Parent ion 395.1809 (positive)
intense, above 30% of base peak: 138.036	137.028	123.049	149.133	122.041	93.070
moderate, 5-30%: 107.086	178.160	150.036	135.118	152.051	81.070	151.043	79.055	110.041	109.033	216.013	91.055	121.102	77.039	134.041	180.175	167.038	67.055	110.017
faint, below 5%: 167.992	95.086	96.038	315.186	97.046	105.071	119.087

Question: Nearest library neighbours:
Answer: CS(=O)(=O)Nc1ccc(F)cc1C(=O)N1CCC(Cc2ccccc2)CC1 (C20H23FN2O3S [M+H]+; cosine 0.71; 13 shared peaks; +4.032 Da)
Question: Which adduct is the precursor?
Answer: [M+H]+
Question: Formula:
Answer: C20H27FN2O3S
Question: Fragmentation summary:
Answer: 152.051 C8H7FNO+, 150.036 C8H5FNO+, 138.036 C7H5FNO+, 122.041 C7H5FN+, 110.041 C6H5FN+, 93.070 C7H9+, 81.070 C6H9+, 79.055 C6H7+
Question: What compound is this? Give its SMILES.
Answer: c1(F)ccc(NS(C)(=O)=O)c(C(=O)N(C)CC23CC4CC(CC(C4)C2)C3)c1
Question: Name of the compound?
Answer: N-[(adamantan-1-yl)methyl]-5-fluoro-2-methanesulfonamido-N-methylbenzamide
Question: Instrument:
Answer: Bruker timsTOF Pro 2
Question: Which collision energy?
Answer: 60 eV
Question: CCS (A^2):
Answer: 190.8
